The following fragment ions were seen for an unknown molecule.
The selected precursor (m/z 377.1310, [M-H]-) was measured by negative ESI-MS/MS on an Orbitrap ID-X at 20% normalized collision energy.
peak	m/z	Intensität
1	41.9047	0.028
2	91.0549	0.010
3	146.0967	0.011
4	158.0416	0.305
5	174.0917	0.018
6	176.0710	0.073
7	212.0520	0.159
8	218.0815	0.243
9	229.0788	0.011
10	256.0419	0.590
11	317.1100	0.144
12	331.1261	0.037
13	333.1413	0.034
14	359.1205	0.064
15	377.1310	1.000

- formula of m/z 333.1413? C18H19F2N2O2-
- Formula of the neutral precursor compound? C19H20F2N2O4
- What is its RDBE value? 10
- Structural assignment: O=C(CC(NCCc1ccccc1)C(=O)O)Nc1ccc(OC(F)F)cc1
